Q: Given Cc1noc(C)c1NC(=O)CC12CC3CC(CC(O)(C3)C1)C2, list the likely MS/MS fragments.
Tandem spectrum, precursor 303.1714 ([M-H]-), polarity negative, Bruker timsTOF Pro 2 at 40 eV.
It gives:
intense (>30%): m/z 111.0564 [C5H7N2O-],138.0444 [C6H6N2O2-],191.1079 [C12H15O2-],207.1387,262.1435 [C15H20NO3-]
moderate (5-30%): m/z 96.0331 [C4H4N2O-],123.0195 [C5H3N2O2-],235.1344
CCS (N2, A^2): 177.4
